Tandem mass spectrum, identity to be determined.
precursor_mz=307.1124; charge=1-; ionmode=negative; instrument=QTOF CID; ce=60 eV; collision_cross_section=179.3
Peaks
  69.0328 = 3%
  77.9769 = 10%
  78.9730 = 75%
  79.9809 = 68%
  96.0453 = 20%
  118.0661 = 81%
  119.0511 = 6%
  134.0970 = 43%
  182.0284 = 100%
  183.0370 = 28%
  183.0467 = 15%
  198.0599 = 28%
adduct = [M-H]-
formula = C15H20N2O3S
smiles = C#CCNC(=O)CCNS(=O)(=O)c1ccc(C(C)C)cc1
name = N-(prop-2-yn-1-yl)-3-[4-(propan-2-yl)benzenesulfonamido]propanamide
